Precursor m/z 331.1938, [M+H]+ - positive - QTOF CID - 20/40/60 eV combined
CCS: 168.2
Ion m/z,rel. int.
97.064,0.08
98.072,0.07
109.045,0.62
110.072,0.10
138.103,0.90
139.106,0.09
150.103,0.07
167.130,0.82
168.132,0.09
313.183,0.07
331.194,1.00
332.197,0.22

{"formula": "C18H23FN4O", "groups": "amide, benzene ring, piperidine, aryl fluoride", "smiles": "CC(Cc1cccc(F)c1)C(=O)N1CCCC(c2nncn2C)C1"}
